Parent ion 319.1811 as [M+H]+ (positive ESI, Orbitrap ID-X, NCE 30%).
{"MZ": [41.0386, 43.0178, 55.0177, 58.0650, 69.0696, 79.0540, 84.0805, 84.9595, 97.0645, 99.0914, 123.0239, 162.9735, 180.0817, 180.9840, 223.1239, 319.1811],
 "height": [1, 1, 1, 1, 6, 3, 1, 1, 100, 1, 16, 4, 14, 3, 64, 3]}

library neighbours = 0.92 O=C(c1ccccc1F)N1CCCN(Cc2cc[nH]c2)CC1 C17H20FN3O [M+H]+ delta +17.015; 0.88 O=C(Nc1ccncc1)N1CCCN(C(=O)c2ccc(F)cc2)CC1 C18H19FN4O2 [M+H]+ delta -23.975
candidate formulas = C18H23FN2O2 (-1.7 ppm), C11H20F2N8O (+3.2 ppm), C13H26N4O3S (+4.0 ppm); 14 CHNOPSFCl formulas within 5 ppm
formula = C18H23FN2O2
fragments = 223.1239 C12H16FN2O+; 180.0817 C10H11FNO+; 123.0239 C7H4FO+; 97.0645 C6H9O+; 69.0696 C5H9+
groups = amide, benzene ring, aryl fluoride
smiles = CC1(C)CC1C(=O)N1CCCN(C(=O)c2ccc(F)cc2)CC1
